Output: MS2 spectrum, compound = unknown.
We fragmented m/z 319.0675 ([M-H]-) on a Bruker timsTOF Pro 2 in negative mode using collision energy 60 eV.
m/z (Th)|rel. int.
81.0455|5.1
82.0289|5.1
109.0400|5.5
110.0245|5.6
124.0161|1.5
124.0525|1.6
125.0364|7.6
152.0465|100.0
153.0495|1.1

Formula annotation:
C14H13FN4O2S
Resolved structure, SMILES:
O=C1CCC(C(=O)Nc2nnc(Cc3cccc(F)c3)s2)N1
